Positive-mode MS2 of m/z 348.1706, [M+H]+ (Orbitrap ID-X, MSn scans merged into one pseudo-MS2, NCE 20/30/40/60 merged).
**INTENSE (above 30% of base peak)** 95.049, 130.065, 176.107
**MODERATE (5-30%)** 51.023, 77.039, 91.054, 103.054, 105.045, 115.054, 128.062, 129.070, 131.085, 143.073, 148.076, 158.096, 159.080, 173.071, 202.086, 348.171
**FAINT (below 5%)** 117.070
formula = C21H21N3O2
smiles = O=C(NCc1cccc2cc[nH]c12)N1CCC2(C1)OCc1ccccc12
